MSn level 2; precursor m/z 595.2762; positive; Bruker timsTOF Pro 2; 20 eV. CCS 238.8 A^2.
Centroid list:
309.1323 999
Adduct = [2M+Na]+
Formula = C15H18N4O2
Fragments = 309.1323 C15H18N4NaO2+
